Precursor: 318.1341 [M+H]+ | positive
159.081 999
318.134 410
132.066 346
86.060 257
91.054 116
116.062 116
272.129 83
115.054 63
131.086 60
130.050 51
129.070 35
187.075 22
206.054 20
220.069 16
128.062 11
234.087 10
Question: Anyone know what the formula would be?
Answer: C17H19NO5
Question: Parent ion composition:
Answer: C17H20NO5+
Question: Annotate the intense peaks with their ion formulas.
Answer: 272.129 C16H18NO3+, 159.081 C11H11O+, 132.066 C5H10NO3+, 131.086 C10H11+, 130.050 C5H8NO3+, 116.062 C9H8+, 115.054 C9H7+, 86.060 C4H8NO+
Question: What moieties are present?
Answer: carboxylic acid, amide, benzene ring, morpholine, furan
Question: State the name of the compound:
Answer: 4-[2-(5,6-dimethyl-1-benzofuran-3-yl)acetyl]morpholine-2-carboxylic acid
Question: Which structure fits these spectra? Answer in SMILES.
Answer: c1(C)cc2c(CC(=O)N3CCOC(C(=O)O)C3)coc2cc1C
Question: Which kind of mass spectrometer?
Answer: Bruker timsTOF Pro 2
Question: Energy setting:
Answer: stepped 20/40/60 eV
Question: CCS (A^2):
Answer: 174.3
